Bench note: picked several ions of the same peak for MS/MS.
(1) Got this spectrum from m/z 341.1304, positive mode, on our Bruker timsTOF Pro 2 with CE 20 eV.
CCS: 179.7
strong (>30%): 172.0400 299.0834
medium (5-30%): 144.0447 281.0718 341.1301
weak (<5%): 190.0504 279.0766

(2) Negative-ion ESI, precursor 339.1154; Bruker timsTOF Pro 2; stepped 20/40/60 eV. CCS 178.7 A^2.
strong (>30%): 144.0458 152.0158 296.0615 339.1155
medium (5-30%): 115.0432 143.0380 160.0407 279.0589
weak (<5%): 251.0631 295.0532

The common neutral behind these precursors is 340.1231 from 341.1304 as [M+H]+, 340.1227 from 339.1154 as [M-H]-.
Molecular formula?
C19H17FN2O3
Main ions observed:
from the [M+H]+ precursor, 299.0834 C16H12FN2O3+, 281.0718 C16H10FN2O2+, 144.0447 C9H6NO+
Elucidated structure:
CC(C)Oc1ccc(F)cc1NC(=O)c1cc2ccccc2c(=O)[nH]1
